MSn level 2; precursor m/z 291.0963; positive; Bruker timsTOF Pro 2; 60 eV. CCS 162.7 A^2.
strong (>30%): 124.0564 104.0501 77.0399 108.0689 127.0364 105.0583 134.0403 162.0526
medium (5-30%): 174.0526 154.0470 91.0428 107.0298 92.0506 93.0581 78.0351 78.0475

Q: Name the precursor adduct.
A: [M+H]+
Q: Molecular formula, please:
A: C12H13F3N2O3
Q: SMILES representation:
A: CC(C(=O)O)C(=O)Nc1cccc(NCC(F)(F)F)c1
